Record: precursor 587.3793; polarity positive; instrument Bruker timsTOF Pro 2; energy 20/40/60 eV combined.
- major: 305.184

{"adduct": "[2M+Na]+", "formula": "C15H26N2O3", "precursor_ion": "C30H52N4NaO6+"}
